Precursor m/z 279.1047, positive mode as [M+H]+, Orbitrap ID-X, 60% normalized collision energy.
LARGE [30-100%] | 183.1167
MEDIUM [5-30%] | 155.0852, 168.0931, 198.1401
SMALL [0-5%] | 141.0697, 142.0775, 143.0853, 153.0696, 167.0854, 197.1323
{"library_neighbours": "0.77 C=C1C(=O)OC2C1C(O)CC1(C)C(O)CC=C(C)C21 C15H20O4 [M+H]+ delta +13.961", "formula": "C15H18O3S", "fragments": "198.1401 C15H18+, 183.1167 C14H15+, 155.0852 C12H11+, 153.0696 C12H9+", "class": "Prenol lipids / Sesquiterpenoids", "smiles": "Cc1cc(S(=O)(=O)O)c2c(C)ccc(C(C)C)cc1-2", "name": "Gualenic acid"}
